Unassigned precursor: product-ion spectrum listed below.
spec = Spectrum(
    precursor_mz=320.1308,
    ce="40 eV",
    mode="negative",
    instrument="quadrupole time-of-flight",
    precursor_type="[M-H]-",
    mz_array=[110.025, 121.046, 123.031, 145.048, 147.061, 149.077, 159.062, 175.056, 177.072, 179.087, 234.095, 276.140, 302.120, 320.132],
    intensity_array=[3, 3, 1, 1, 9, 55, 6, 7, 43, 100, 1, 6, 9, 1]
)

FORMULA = C17H20FNO4
NAME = 2-({[4-(4-fluorophenyl)oxan-4-yl]methyl}carbamoyl)cyclopropane-1-carboxylic acid
SMILES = O=C(O)C1CC1C(=O)NCC1(c2ccc(F)cc2)CCOCC1
